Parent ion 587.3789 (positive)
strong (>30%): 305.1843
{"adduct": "[2M+Na]+", "neutral_mass": "282.1943", "formula": "C15H26N2O3", "fragments": "305.1843 C15H26N2NaO3+", "instrument": "Bruker timsTOF Pro 2", "collision_energy": "40 eV", "ccs": "237.7"}
